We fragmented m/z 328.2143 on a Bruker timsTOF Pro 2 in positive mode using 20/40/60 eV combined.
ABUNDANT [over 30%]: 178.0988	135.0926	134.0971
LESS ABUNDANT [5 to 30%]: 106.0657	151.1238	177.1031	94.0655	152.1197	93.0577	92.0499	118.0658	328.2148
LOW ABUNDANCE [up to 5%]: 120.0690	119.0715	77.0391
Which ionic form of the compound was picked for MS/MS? [M+H]+. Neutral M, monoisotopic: 327.2059. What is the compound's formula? C18H25N5O. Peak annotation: 178.0988 C9H12N3O+, 135.0926 C8H11N2+, 134.0971 C9H12N+. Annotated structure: CCCC(NC(=O)NCc1cccc(N(C)C)n1)c1ccccn1. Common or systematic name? 3-{[6-(dimethylamino)pyridin-2-yl]methyl}-1-[1-(pyridin-2-yl)butyl]urea.
